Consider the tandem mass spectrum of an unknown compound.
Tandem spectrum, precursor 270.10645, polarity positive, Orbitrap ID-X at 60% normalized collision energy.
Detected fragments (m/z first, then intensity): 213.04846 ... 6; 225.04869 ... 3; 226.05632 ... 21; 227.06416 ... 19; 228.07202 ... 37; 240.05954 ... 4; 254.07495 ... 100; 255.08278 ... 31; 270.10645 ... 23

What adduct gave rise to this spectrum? [M]+. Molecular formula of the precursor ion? C15H16N3S+. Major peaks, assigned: 255.08278 C14H13N3S+; 254.07495 C14H12N3S+; 228.07202 C13H12N2S+; 227.06416 C13H11N2S+; 226.05632 C13H10N2S+. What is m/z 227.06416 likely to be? C13H11N2S+. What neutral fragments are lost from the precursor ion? CH3 (a methyl radical) to 255.08278. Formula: C15H16N3S+. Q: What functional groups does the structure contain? aniline nitrogen, benzene ring. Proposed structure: CNc1ccc2nc3ccc(=[N+](C)C)cc-3sc2c1.
